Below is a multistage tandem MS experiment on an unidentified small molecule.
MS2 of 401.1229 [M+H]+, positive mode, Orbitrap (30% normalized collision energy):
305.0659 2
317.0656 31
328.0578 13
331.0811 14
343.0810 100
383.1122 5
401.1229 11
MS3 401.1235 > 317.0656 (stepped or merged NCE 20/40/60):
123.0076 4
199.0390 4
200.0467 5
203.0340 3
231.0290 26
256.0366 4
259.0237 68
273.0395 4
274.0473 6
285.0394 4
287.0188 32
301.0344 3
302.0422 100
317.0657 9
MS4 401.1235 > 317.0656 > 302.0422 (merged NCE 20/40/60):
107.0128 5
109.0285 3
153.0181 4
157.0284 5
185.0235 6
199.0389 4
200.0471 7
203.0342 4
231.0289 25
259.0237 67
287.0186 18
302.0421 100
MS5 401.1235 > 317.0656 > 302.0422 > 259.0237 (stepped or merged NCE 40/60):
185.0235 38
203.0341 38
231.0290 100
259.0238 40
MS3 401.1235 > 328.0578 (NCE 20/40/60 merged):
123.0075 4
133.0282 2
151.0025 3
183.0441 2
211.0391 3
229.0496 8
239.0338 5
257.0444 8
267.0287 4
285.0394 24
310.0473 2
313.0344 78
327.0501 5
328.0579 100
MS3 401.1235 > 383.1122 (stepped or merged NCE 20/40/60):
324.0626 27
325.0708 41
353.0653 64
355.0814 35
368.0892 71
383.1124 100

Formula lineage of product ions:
C21H21O8+ -(C5H8O)-> C16H13O7+ -(CH3)-> C15H10O7+ -(C2H3O)-> C13H7O6+
C21H21O8+ -(C4H9O)-> C17H12O7+
C21H21O8+ -(H2O)-> C21H19O7+
Formula	C21H20O8
Smiles	COc1c2c(c(O)c3c(=O)c4c(OC)c(O)ccc4oc13)C1CCCC(C)(O2)O1
